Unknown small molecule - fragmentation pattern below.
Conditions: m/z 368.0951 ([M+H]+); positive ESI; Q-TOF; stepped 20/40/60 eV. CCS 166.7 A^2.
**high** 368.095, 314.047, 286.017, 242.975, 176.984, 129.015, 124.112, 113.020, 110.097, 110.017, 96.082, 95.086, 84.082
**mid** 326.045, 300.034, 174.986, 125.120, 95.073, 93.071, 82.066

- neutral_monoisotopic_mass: 367.0865
- Composition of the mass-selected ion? C15H18F4NO3S+
- Main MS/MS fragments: 286.017 C9H8F4NO3S+, 242.975 C7H3F4O3S+, 110.097 C7H12N+, 110.017 C6H3FO+, 95.086 C7H11+
- Give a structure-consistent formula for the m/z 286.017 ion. C9H8F4NO3S+
- Neutral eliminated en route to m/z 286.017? C6H10
- what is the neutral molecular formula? C15H17F4NO3S
- Unsaturation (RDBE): 6
- Substructures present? sulfonamide; benzene ring; trifluoromethyl; aryl fluoride
- Can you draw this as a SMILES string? CN(C(C1CC1)C1CC1)S(=O)(=O)c1c(F)cccc1OC(F)(F)F
